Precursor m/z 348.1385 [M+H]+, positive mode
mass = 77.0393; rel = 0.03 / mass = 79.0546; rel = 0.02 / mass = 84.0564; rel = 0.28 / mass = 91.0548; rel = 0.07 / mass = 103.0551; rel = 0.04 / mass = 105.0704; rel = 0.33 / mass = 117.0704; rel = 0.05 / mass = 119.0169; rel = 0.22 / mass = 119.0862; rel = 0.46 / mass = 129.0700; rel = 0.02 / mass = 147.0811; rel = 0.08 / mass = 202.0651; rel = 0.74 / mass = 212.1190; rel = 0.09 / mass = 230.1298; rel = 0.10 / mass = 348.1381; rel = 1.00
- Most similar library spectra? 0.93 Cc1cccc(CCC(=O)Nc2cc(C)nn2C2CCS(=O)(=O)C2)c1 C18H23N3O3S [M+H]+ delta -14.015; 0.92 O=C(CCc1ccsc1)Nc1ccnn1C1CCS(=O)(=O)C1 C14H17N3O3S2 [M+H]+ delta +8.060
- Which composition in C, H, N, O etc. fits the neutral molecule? C17H21N3O3S
- What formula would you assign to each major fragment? 230.1298 C13H16N3O+, 119.0862 C9H11+, 119.0169 C4H7O2S+, 105.0704 C8H9+, 84.0564 C3H6N3+
- Proposed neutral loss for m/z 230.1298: C4H6O2S
- Which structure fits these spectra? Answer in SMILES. Cc1cccc(CCC(=O)Nc2ccnn2C2CCS(=O)(=O)C2)c1
- Name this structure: N-[1-(1,1-dioxo-1lambda6-thiolan-3-yl)-1H-pyrazol-5-yl]-3-(3-methylphenyl)propanamide
- MS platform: Bruker timsTOF Pro 2
- Collision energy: 20/40/60 eV combined
- CCS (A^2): 175.9
